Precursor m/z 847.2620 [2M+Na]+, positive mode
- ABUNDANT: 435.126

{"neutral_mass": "412.1358", "formula": "C18H19F3N4O4", "instrument": "Bruker timsTOF Pro 2", "collision_energy": "60 eV", "ccs": "255.8"}
